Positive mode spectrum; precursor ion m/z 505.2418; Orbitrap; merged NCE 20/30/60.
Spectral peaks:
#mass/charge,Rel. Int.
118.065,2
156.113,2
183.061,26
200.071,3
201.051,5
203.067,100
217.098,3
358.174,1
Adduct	[M+H]+
Formula	C29H30F2N4O2
Smiles	NC(CC(=O)N1CCN(C(c2ccc(F)cc2)c2ccc(F)cc2)CC1)C(=O)N1Cc2ccccc2C1
Name	1G244
